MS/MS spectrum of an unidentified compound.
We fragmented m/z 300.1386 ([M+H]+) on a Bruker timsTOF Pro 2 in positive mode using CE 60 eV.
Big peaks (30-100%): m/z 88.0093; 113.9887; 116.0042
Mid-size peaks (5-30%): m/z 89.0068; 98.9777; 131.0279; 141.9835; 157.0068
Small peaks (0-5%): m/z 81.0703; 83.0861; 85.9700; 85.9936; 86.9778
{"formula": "C13H21N3O3S", "smiles": "COc1cnc(NC(=O)NCC(O)C2CCCCC2)s1"}
